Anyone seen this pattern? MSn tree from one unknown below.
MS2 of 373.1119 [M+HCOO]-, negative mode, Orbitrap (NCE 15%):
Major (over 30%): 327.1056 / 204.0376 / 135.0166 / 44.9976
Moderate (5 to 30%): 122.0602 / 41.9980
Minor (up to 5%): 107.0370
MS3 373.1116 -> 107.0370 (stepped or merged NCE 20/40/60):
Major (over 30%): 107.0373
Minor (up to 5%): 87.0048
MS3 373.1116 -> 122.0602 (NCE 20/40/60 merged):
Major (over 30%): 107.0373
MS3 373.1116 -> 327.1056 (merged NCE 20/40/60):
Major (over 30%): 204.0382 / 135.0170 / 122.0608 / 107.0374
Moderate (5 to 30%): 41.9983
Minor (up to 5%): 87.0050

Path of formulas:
C15H16F3N4O4- -(C8H8F3N3O3)-> C7H8NO-
C15H16F3N4O4- -(CH2O2)-> C14H14F3N4O2-
Candidate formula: C14H15F3N4O2
Enter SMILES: COc1cccc(NC(=O)NCCn2ccc(C(F)(F)F)n2)c1
